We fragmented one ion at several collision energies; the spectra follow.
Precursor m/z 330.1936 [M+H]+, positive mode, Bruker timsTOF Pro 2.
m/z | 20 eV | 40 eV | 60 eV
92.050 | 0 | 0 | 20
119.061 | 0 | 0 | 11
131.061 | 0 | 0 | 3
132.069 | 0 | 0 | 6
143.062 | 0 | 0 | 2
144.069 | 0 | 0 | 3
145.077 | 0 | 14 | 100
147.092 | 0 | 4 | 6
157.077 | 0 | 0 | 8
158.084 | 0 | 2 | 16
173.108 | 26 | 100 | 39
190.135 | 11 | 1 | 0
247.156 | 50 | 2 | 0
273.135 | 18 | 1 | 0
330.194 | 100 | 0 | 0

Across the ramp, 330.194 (C17H24N5O2+) is the base peak at the low end and 145.077 (C9H9N2+) at the high end.
- Which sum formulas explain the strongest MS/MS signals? 273.135 C14H17N4O2+, 247.156 C13H19N4O+, 190.135 C11H16N3+, 173.108 C11H13N2+, 158.084 C10H10N2+, 145.077 C9H9N2+, 119.061 C7H7N2+
- Composition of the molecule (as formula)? C17H23N5O2
- SMILES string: CCn1c(C(C)NC(=O)CNC(=O)NC2CC2)nc2ccccc21
